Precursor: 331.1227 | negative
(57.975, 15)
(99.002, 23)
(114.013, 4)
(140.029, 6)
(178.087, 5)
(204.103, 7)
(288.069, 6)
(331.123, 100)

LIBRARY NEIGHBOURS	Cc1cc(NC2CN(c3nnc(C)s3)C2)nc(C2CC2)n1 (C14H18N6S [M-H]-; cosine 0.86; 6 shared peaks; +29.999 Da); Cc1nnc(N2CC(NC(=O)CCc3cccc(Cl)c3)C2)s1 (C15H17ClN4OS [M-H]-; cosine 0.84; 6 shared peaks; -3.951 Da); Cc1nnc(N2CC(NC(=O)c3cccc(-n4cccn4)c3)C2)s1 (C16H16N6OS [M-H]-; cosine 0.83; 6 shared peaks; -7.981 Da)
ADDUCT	[M-H]-
FORMULA	C16H20N4O2S
GROUPS	amide, benzene ring
SMILES	Cc1nnc(N2CC(NC(=O)c3ccc(OC(C)C)cc3)C2)s1
INSTRUMENT	Orbitrap ID-X
COLLISION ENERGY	NCE 20%
